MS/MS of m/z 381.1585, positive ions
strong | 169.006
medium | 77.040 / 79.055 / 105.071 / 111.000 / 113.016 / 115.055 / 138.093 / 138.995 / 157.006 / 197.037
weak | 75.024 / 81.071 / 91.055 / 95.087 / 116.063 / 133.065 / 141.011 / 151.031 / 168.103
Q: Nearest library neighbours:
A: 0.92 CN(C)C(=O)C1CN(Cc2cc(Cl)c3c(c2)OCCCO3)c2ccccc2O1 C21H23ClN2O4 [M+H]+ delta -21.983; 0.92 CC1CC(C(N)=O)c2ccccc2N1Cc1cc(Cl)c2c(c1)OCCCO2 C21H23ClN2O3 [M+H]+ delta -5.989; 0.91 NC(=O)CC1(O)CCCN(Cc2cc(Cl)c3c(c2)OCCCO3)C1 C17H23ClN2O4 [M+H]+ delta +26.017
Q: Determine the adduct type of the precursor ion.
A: [M+H]+
Q: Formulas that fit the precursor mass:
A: C19H25ClN2O4 (+2.5 ppm), C13H26F2O10 (+4.8 ppm), C16H26ClF5O2 (-7.7 ppm); 103 CHNOPSFCl formulas within 10 ppm
Q: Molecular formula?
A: C19H25ClN2O4
Q: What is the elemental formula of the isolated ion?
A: C19H26ClN2O4+
Q: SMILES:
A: c12cc(CNC(=O)N3CCC4(CCOCC4)C3)cc(Cl)c1OCCCO2
Q: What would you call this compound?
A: N-[(9-chloro-3,4-dihydro-2H-1,5-benzodioxepin-7-yl)methyl]-8-oxa-2-azaspiro[4.5]decane-2-carboxamide
Q: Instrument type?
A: Bruker timsTOF Pro 2
Q: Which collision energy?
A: 60 eV
Q: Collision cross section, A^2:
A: 196.3
